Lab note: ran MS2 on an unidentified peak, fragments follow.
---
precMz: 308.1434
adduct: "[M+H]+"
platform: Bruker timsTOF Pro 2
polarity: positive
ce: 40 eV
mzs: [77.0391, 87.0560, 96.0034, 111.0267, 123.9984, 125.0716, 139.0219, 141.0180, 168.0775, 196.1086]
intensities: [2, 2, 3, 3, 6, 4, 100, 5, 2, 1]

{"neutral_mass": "307.1354", "precursor_ion": "C15H22N3O2S+", "fragments": "139.0219 C7H7OS+; 125.0716 C6H9N2O+", "formula": "C15H21N3O2S", "rdbe": "7", "groups": "amide, urea, piperidine, thiophene", "smiles": "C(=O)(c1ccc(CC)s1)N1CCC(N2CCNC2=O)CC1"}
